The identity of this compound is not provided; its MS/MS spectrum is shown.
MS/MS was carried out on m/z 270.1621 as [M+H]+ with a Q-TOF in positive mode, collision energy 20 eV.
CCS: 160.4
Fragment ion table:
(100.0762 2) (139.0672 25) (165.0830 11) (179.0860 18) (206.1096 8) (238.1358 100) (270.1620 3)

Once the [M+H]+ adduct is accounted for, M = 270.1621 - 1.0073 = 269.1548 Da.
For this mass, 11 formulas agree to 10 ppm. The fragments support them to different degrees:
C15H24ClNO +0.7 ppm, 62%
C14H24NO2P +1.3 ppm, 89%
C13H20FN3O2 +3.2 ppm, 95%
C16H19N3O +7.5 ppm, 78%
The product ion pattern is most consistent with C13H20FN3O2 (mass error +3.2 ppm, RDBE 5).
Sub-formulas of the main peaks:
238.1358 C12H17FN3O+, loss of methanol (CH4O)
206.1096 C11H13FN3+, loss of C2H8O2
165.0830 C9H10FN2+, loss of C4H11NO2
139.0672 C7H8FN2+, loss of C6H13NO2
Candidate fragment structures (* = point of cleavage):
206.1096 *C(*)CN1CCN(c2ccc(F)cn2)CC1
165.0830 *CCN(CC*)c1ccc(F)cn1
Hence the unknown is COC(CN1CCN(c2ccc(F)cn2)CC1)OC, corresponding to C13H20FN3O2.
